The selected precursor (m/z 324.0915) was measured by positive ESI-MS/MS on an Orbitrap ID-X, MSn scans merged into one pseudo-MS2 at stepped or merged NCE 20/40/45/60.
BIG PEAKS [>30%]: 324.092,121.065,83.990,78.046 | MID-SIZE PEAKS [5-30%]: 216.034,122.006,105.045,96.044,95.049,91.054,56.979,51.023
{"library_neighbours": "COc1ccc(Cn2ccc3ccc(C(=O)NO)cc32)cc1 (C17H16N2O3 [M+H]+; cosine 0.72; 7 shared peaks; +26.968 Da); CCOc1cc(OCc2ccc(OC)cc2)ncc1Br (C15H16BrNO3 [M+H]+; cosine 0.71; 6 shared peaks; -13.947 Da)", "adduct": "[M+H]+", "formula": "C16H13N5OS", "precursor_ion": "C16H14N5OS+", "diagnostic_ions": "121.065 = methoxybenzyl; 91.054 = benzyl/tropylium", "smiles": "COc1ccc(Cc2nnc3sc(-c4ccccn4)nn23)cc1", "name": "3-(4-methoxybenzyl)-6-(pyridin-2-yl)[1,2,4]triazolo[3,4-b][1,3,4]thiadiazole"}
